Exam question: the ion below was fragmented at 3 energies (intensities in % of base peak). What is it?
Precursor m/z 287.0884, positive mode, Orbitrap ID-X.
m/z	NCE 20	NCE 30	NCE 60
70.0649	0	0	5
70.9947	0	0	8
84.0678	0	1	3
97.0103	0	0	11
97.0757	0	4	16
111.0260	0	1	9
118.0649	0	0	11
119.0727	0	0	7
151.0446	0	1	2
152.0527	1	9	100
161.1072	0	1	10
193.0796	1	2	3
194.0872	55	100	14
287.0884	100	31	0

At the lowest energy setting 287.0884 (C12H19N2O2S2+) is the base peak; at the highest, 152.0527 (C8H10NS+) is.
Q: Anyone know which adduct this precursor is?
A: [M+H-H2O]+
Q: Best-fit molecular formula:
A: C12H20N2O3S2
Q: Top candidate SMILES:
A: CCS(=O)(=O)N1CCN(CC(O)c2cccs2)CC1
